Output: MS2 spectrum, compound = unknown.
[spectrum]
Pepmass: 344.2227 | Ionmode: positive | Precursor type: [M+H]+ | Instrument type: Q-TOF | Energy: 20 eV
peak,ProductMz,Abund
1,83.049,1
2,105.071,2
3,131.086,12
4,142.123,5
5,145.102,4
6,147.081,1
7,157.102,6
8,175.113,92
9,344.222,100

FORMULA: C21H29NO3
SMILES: Cc1ccccc1C1(C(=O)N2CCOC(C3CCC3)C2)CCOCC1
